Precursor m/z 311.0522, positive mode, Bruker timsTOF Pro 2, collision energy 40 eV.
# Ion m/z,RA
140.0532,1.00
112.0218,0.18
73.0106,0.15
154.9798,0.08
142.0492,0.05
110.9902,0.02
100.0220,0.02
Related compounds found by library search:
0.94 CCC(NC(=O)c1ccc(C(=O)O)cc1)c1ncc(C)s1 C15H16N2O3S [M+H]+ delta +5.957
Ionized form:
[M+H]+
Predicted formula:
C13H14N2O3S2
Name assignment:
5-{[1-(5-methyl-1,3-thiazol-2-yl)propyl]carbamoyl}thiophene-2-carboxylic acid
Resolved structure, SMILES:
CCC(NC(=O)c1ccc(C(=O)O)s1)c1ncc(C)s1
